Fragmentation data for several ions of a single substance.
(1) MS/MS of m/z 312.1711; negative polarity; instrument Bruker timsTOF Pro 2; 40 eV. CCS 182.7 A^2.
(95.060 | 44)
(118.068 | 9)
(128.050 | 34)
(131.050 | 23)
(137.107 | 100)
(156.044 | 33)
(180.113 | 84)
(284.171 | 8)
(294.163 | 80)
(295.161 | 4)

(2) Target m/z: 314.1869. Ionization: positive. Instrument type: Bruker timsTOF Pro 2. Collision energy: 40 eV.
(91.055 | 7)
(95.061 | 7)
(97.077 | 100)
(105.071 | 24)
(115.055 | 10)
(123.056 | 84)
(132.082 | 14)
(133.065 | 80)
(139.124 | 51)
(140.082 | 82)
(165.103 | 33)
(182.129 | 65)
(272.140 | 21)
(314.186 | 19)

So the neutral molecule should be 313.1784 from 312.1711 as [M-H]-; 313.1796 from 314.1869 as [M+H]+.
Molecular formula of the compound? C18H23N3O2
Note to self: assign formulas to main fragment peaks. from the [M+H]+ precursor, 182.129 C9H16N3O+; 140.082 C6H10N3O+; 133.065 C9H9O+; 123.056 C6H7N2O+; 97.077 C5H9N2+
Candidate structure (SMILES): CCCn1nc(C)c(C(=O)NC2c3ccccc3CC2O)c1C
